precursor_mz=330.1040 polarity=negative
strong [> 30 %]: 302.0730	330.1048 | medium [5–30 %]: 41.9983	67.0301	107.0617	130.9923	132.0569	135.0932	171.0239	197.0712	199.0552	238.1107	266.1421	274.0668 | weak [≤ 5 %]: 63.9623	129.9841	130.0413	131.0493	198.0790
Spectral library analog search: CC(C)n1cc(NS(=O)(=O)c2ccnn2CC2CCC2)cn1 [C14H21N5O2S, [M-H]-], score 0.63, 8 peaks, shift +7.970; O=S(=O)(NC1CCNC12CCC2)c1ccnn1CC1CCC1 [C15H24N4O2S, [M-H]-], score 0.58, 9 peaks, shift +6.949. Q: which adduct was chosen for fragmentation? [M-H]-. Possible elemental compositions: C10H21NO11 (-0.6 ppm), C13H11F2N9 (+2.2 ppm), C15H17N5O2S (+3.0 ppm); 30 CHNOPSFCl formulas within 5 ppm. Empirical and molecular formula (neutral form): C15H17N5O2S. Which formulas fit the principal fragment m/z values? 302.0730 C13H12N5O2S-, 199.0552 C8H11N2O2S-, 135.0932 C8H11N2-, 107.0617 C6H7N2-, 67.0301 C3H3N2-. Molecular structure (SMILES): O=S(=O)(Nc1cccc2cn[nH]c12)c1ccnn1CC1CCC1. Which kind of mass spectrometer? Orbitrap ID-X. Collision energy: NCE 45.
